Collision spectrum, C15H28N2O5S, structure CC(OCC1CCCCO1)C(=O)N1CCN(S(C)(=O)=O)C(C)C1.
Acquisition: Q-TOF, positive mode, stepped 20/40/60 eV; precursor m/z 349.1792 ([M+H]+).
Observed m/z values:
79.054[11.7] 81.070[35.8] 99.081[39.5] 143.107[19.8] 179.085[36.0] 205.101[10.8]
251.106[22.5] 349.180[100.0]
Collision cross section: 175.4
